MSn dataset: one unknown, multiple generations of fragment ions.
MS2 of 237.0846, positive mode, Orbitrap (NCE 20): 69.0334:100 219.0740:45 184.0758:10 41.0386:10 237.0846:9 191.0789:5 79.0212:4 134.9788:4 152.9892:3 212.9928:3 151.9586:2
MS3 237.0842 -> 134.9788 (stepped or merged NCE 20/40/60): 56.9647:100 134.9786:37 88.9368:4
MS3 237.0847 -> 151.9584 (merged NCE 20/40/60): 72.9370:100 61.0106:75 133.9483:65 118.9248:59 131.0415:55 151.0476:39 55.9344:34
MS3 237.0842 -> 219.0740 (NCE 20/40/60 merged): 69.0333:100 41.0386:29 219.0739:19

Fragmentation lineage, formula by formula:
C9H12F3N2O2+ -(H2O)-> C9H10F3N2O+
{"adduct": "[M+H]+", "formula": "C9H11F3N2O2", "smiles": "C(F)(F)(F)c1cc(C)n(CC(C)C(=O)O)n1"}
